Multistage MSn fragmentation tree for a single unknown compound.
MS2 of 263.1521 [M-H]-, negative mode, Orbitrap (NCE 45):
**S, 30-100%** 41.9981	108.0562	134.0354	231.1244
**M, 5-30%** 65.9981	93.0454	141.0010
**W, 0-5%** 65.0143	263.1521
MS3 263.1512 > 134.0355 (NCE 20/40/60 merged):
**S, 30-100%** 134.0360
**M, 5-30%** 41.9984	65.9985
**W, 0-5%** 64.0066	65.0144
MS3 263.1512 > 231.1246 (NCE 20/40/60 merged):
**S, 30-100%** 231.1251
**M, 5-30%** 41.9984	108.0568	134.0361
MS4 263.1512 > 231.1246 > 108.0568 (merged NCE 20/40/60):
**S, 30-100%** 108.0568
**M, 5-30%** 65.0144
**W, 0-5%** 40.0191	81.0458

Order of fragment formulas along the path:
C13H19N4O2- -(C7H15NO)-> C6H4N3O-
C13H19N4O2- -(CH4O)-> C12H15N4O- -(C7H9NO)-> C5H6N3-
What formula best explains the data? C13H20N4O2. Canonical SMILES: COC1(C)CCCN(C(=O)Nc2ccnnc2C)C1.
